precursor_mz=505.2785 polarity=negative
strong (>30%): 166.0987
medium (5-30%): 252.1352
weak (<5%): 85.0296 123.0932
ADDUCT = [2M-H]-
FORMULA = C12H19N3O3
GROUPS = carboxylic acid; amide; pyrazole
SMILES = C(C)(CNC(=O)c1cc(C(C)(C)C)n[nH]1)C(=O)O
INSTRUMENT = Bruker timsTOF Pro 2
COLLISION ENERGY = 60 eV
CCS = 221.4
